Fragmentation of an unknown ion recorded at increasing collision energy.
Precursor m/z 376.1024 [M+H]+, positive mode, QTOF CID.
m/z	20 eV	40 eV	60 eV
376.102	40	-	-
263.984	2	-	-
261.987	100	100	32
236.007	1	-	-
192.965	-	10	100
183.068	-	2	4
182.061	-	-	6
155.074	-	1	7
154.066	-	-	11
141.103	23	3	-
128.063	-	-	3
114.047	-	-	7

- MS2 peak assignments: 261.987 C12H9BrNO+, 154.066 C11H8N+, 141.103 C7H13N2O+
- Neutral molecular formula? C18H22BrN3O
- Propose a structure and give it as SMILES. CNCC1CCN(C(=O)c2ccc(-c3ccccc3Br)n2C)C1
